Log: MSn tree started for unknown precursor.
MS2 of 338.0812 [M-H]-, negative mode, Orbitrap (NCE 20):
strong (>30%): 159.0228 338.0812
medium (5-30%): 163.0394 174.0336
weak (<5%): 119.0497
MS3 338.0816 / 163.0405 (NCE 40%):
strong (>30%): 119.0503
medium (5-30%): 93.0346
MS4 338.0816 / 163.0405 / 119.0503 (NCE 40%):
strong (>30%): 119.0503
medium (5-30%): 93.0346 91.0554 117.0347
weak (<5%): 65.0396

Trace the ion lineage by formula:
C14H16N3O5S-, minus C5H9N3O2S gives C9H7O3-, minus CO2 gives C8H7O-
FORMULA	C14H17N3O5S
SMILES	Cc1c(S(=O)(=O)NC(Cc2ccc(O)cc2)C(=O)O)cnn1C
